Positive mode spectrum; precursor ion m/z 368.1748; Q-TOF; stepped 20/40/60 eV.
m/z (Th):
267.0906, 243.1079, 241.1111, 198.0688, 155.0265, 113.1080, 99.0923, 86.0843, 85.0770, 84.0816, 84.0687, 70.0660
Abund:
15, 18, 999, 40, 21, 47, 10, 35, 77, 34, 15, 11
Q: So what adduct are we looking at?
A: [M+H]+
Q: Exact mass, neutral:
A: 367.1663
Q: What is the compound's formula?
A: C18H26ClN3O3
Q: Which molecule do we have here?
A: 4-[2-(2-chlorophenoxy)ethyl]-N-(oxan-4-yl)piperazine-1-carboxamide
Q: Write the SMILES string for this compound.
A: O=C(NC1CCOCC1)N1CCN(CCOc2ccccc2Cl)CC1
